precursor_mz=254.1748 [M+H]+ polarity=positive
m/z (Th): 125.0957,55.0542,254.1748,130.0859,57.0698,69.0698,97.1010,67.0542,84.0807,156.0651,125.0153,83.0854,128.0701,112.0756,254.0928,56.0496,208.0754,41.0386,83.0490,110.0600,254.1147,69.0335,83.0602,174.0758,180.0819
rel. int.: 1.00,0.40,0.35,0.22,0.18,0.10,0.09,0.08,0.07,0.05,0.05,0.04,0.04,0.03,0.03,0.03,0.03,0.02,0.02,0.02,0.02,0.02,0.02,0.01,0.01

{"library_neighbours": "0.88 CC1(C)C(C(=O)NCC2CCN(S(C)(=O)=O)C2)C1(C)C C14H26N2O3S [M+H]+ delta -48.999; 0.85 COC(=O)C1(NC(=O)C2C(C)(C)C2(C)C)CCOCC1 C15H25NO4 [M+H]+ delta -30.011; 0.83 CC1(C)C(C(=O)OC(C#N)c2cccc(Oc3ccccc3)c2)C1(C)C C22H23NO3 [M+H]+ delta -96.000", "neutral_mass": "253.1678", "candidate_formulas": "C12H25F2NS (-0.2 ppm), C14H23NO3 (-1.1 ppm), C9H24ClN5O (+2.3 ppm); 5 CHNOPSFCl formulas within 5 ppm", "formula": "C14H23NO3", "rdbe": "4", "smiles": "CC1(C)C(C(=O)N2CCC(C(=O)O)CC2)C1(C)C", "instrument": "Orbitrap ID-X", "collision_energy": "stepped or merged NCE 20/30/60"}
